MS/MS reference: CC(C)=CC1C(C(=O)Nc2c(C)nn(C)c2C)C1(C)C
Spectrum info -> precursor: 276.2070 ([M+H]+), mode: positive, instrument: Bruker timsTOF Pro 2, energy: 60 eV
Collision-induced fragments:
	77.0392: 71
	79.0548: 96
	81.0706: 93
	83.0610: 76
	91.0548: 53
	93.0705: 58
	95.0610: 57
	107.0611: 38
	109.0766: 75
	124.0873: 100
	137.0593: 29
	152.0824: 66
CCS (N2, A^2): 179.3
